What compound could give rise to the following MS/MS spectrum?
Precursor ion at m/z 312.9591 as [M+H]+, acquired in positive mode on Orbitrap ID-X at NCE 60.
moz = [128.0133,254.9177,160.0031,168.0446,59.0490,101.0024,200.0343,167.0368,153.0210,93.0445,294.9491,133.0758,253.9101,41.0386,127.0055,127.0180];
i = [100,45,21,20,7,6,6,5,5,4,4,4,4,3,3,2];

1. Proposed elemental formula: C8H10ClIN2O
2. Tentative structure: CC(CO)Nc1cc(I)c(Cl)cn1
